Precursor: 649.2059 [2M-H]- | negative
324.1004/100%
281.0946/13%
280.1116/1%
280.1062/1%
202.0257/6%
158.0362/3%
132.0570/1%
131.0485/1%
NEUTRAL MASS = 325.1063
FORMULA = C17H15N3O4
PRECURSOR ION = C34H29N6O8-
FRAGMENTS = 324.1004 C17H14N3O4-, 202.0257 C9H4N3O3-, 158.0362 C8H4N3O-
SMILES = COC(C(=O)Nc1cccc(-c2noc(=O)[nH]2)c1)c1ccccc1
NAME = 2-methoxy-N-[3-(5-oxo-4,5-dihydro-1,2,4-oxadiazol-3-yl)phenyl]-2-phenylacetamide
INSTRUMENT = Bruker timsTOF Pro 2
COLLISION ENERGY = 20/40/60 eV combined
CCS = 259.1
